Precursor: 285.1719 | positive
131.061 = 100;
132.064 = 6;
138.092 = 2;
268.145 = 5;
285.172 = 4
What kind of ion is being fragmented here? [M+H]+. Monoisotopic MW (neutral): 284.1637. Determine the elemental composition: C16H20N4O. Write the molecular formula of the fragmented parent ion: C16H21N4O+. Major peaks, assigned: 268.145 C16H18N3O+, 131.061 C8H7N2+. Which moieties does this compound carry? lactam; secondary amine; benzene ring; pyrazole. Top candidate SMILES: O=C1CCC(NCc2ccc3cn[nH]c3c2)C2(CCC2)N1. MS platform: Bruker timsTOF Pro 2. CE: 20 eV. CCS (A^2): 169.3.
